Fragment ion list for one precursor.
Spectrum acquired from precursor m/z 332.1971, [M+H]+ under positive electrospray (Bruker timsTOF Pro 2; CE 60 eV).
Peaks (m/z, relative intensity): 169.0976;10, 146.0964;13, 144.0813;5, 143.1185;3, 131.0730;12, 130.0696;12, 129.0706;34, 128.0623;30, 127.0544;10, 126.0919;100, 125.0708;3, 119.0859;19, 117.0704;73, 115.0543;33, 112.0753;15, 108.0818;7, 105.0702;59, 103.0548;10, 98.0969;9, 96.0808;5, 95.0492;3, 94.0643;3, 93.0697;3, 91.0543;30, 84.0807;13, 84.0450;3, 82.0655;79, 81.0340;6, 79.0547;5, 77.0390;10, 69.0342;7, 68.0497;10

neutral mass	331.1896
precursor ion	C18H26N3O3+
fragments	126.0919 C7H12NO+; 117.0704 C9H9+; 82.0655 C5H8N+
formula	C18H25N3O3
rdbe	8
smiles	CN1CCC(CNC(=O)NCC2Cc3ccccc3CO2)CC1=O
